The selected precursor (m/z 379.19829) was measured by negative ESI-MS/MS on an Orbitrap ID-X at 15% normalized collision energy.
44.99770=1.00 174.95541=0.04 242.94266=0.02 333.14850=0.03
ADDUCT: [M+HCOO]-
FORMULA: C17H26N4O3
SMILES: O=C(c1cn(C2CCC2O)nn1)N1CCC(OC2CCCC2)CC1
